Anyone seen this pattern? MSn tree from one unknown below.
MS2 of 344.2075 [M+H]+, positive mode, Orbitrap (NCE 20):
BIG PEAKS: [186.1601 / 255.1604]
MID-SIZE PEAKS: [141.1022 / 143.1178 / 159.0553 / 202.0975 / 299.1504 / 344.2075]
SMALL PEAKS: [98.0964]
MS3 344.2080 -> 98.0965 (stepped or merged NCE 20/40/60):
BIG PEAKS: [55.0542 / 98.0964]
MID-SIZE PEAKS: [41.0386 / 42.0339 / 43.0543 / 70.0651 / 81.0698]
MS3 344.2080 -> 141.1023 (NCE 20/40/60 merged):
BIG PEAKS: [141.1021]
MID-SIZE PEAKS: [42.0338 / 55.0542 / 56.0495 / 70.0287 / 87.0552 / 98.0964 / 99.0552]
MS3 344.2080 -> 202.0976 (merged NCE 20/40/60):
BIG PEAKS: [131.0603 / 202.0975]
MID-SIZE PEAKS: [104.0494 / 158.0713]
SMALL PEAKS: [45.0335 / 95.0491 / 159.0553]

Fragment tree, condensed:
C18H26N5O2+ -(C12H14N4O2)-> C6H12N+
C18H26N5O2+ -(C11H13N3O)-> C7H13N2O+
C18H26N5O2+ -(C7H14N2O)-> C11H12N3O+
{"formula": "C18H25N5O2", "smiles": "c12ccccc1n[nH]c2CC(=O)N1CCN(C(=O)N(C)C)CC1(C)C"}
